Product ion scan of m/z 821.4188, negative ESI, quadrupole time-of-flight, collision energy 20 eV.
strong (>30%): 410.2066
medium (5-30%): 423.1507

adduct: [2M-H]-
formula: C21H28F3N3O2
